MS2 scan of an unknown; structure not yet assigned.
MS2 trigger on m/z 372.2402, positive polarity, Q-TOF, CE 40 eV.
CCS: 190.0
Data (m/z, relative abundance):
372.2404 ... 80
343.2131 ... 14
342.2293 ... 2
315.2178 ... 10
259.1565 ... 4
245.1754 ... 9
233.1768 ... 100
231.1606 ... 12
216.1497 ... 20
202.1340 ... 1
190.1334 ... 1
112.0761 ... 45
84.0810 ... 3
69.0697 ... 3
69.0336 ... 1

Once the [M+H]+ adduct is accounted for, M = 372.2402 - 1.0073 = 371.2329 Da.
How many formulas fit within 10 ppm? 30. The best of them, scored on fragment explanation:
C11H31FN9O2P +1.9 ppm, 98%
C20H29N5O2 +2.2 ppm, 100%
C18H28F3N5 +8.7 ppm, 99%
The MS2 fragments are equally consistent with C20H29N5O2 and with C18H28F3N5; C20H29N5O2 is the formula (+2.2 ppm, RDBE 9).
Main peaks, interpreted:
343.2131 C19H27N4O2+, loss of CH3N
315.2178 C18H27N4O+, loss of C2H3NO
259.1565 C14H19N4O+, loss of C6H11NO
245.1754 C14H21N4+, loss of C6H9NO2
233.1768 C13H21N4+, loss of C7H9NO2
231.1606 C13H19N4+, loss of C7H11NO2
216.1497 C13H18N3+, loss of C7H12N2O2
112.0761 C6H10NO+, loss of C14H20N4O
84.0810 C5H10N+, loss of C15H20N4O2; tetrahydropyridinium (piperidine type)
Fragments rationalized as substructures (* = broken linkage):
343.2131 *C(=O)CCC(*)(C)C(=O)N1CCC(c2nccc(N3CCCC3)n2)CC1
259.1565 *C(=O)N1CCC(c2nccc(N3CCCC3)n2)CC1
233.1768 *N1CCC(c2nccc(N3CCCC3)n2)CC1
231.1606 *N1CCC(c2nccc(N3CCCC3)n2)CC1
Pretty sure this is 5-methyl-5-{4-[4-(pyrrolidin-1-yl)pyrimidin-2-yl]piperidine-1-carbonyl}piperidin-2-one, C20H29N5O2, SMILES CC1(C(=O)N2CCC(c3nccc(N4CCCC4)n3)CC2)CCC(=O)NC1.
